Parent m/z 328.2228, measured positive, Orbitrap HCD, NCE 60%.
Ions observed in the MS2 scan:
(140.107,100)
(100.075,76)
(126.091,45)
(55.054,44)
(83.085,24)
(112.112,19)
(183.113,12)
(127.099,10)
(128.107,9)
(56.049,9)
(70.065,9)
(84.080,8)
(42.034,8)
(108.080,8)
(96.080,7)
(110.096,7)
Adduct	[M+H]+
Candidate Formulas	C16H29N3O4 (-0.9 ppm), C9H29N9O2S (-3.0 ppm), C17H30FN3S (+3.3 ppm), C13H30FN3O5 (-4.4 ppm); 10 CHNOPSFCl formulas within 5 ppm
Formula	C16H29N3O4
Smiles	CC1CCN(C(=O)C(=O)NCC(C)(O)CN2CCOCC2)CC1
